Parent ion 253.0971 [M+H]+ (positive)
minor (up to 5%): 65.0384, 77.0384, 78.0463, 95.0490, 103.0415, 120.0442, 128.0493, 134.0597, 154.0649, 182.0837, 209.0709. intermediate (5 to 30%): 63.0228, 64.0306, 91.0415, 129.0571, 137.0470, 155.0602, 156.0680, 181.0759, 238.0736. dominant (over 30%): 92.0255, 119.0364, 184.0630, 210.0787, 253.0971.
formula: C15H12N2O2
name: 2-(3-methoxyphenyl)quinazolin-4(3H)-one
smiles: COc1cccc(-c2nc(=O)c3ccccc3[nH]2)c1
instrument: Orbitrap ID-X, MSn scans merged into one pseudo-MS2
collision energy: merged NCE 20/40/60
